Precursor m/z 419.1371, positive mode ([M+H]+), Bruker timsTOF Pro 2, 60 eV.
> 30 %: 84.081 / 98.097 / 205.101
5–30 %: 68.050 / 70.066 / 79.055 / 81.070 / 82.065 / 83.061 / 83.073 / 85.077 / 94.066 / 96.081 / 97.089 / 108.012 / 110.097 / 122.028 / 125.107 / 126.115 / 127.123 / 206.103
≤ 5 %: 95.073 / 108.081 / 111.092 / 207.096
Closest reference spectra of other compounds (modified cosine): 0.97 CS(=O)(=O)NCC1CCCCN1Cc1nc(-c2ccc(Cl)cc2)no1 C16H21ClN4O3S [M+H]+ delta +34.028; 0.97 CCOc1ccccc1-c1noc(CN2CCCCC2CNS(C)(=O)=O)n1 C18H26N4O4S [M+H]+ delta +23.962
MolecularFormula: C17H21F3N4O3S
Q: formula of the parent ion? C17H22F3N4O3S+
Assign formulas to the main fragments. 127.123 C7H15N2+, 98.097 C6H12N+, 96.081 C6H10N+, 84.081 C5H10N+, 81.070 C6H9+
Fingerprint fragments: 84.081 = tetrahydropyridinium (piperidine type)
Propose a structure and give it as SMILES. CS(=O)(=O)NCC1CCCCN1Cc1nc(-c2cccc(C(F)(F)F)c2)no1
